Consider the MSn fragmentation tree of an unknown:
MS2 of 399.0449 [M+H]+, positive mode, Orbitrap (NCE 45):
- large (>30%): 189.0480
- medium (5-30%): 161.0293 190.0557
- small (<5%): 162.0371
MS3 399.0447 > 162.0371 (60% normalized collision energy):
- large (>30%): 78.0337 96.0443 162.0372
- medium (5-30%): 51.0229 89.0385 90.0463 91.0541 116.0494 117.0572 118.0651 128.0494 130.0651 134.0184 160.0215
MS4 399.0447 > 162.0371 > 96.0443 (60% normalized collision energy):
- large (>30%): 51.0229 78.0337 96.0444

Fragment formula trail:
C17H14F3N2O2S2+ -(C8H6F3NO2S)-> C9H8NS+
From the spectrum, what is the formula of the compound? C17H13F3N2O2S2. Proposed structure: O=S(=O)(NCc1ccnc(-c2ccsc2)c1)c1ccccc1C(F)(F)F.
